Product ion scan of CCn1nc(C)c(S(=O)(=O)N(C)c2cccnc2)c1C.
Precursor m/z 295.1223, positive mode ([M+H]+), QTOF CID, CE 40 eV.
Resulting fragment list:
79.042, 13; 107.061, 100; 108.068, 31; 124.100, 2
CCS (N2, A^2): 168.5
